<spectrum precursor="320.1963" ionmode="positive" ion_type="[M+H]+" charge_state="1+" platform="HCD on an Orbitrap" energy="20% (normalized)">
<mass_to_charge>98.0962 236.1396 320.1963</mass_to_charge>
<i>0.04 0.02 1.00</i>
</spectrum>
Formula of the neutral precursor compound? C17H25N3O3
Major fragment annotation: 98.0962 C6H12N+
Ring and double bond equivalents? 7
Which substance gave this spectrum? N-(1-methylpiperidin-4-yl)-2-(oxan-4-yloxy)pyridine-4-carboxamide
Q: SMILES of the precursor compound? CN1CCC(NC(=O)c2ccnc(OC3CCOCC3)c2)CC1
